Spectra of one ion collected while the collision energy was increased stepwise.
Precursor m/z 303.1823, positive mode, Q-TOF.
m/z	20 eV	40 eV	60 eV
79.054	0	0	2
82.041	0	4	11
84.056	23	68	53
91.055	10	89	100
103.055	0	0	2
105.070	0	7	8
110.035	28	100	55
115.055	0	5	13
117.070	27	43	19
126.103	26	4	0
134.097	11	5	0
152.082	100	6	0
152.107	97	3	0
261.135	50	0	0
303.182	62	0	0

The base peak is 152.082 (C7H10N3O+) when the collision energy is low and 91.055 (C7H7+) when it is high.
In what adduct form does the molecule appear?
[M+H]+
Exercise: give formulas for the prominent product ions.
261.135 C13H17N4O2+; 152.107 C9H14NO+; 152.082 C7H10N3O+; 134.097 C9H12N+; 126.103 C6H12N3+; 117.070 C9H9+; 115.055 C9H7+; 110.035 C4H4N3O+
Provide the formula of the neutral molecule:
C16H22N4O2
Which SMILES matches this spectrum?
CC(C)n1nccc1NC(=O)NC(CO)Cc1ccccc1
